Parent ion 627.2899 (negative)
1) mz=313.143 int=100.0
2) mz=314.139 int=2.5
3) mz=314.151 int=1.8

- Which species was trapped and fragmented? [2M-H]-
- What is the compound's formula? C15H18N6O2
- Ion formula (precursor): C30H35N12O4-
- Instrument: Bruker timsTOF Pro 2
- Which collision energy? 20 eV
- Collision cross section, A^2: 244.5
